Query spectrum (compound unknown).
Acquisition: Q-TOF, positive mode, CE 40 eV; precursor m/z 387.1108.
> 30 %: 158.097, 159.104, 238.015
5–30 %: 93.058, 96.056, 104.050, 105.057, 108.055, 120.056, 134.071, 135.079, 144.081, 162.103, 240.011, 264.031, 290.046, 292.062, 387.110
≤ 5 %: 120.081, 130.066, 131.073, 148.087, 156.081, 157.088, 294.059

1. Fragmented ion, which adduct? [M+H]+
2. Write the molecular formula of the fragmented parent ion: C16H18F3N4O2S+
3. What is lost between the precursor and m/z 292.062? C4H5N3
4. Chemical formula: C16H17F3N4O2S
5. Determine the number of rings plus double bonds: 9
6. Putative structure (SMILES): O=S(=O)(c1ccccc1N1CCC(Nc2cccnn2)CC1)C(F)(F)F
